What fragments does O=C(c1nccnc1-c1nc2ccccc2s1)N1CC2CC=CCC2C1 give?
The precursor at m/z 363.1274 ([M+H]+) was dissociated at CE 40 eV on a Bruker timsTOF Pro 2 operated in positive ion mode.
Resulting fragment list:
185.017/14|212.028/71 <C11H6N3S+>|214.028/5|240.023/100 <C12H6N3OS+>|242.021/6
CCS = 185.1
